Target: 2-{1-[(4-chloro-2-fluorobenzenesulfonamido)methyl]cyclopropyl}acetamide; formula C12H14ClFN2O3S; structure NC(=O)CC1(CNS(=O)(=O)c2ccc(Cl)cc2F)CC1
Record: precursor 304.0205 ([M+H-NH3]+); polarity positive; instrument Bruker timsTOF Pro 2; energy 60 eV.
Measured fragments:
[128.9909,100] [108.9843,74] [116.9911,62] [74.0153,22] [144.9842,12] [93.0140,12] [94.0222,8] [156.9953,5] [157.0009,4] [111.0247,3] [67.0421,3]
